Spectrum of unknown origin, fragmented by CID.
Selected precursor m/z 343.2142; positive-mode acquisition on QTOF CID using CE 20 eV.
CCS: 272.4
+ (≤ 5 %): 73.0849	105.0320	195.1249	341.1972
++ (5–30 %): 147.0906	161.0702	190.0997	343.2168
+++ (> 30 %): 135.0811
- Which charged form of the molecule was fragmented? [M+H]+
- Monoisotopic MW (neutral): 342.2056
- Which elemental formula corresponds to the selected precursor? C19H27N4O2+
- Which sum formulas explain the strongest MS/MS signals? 161.0702 C9H9N2O+, 147.0906 C9H11N2+, 135.0811 C9H11O+
- Ion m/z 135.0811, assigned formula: C9H11O+
- Neutral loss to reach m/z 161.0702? C10H18N2O
- Which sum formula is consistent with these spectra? C19H26N4O2
- Unsaturation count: 9
- Detected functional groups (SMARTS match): lactam, methoxy, secondary amine, benzene ring, pyrazole
- Deduced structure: COc1ccc(CNC2CCC(=O)N(C)C2c2ccnn2C)c(C)c1
